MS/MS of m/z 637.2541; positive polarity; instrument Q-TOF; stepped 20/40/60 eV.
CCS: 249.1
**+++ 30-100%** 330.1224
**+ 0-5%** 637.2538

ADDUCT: [2M+Na]+
NEUTRAL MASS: 307.1321
FORMULA: C18H17N3O2
